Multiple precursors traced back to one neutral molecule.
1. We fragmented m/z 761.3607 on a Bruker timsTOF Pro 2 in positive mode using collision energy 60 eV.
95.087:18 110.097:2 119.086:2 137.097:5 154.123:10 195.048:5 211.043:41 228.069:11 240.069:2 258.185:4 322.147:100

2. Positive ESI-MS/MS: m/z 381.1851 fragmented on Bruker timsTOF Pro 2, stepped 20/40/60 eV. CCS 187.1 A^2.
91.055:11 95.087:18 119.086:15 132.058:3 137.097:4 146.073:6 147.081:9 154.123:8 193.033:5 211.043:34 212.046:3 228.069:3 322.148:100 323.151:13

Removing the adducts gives 380.1767 from 761.3607 as [2M+H]+, 380.1778 from 381.1851 as [M+H]+.
- Which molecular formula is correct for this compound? C19H28N2O4S
- Determine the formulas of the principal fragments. from the [M+H]+ precursor, 322.148 C17H24NO3S+, 211.043 C10H11O3S+, 119.086 C9H11+, 95.087 C7H11+, 91.055 C7H7+
- SMILES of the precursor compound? CC1(C)Cc2cccc(S(=O)(=O)NC(CC(N)=O)C3CCCCC3)c2O1
- Compound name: 3-cyclohexyl-3-(2,2-dimethyl-2,3-dihydro-1-benzofuran-7-sulfonamido)propanamide
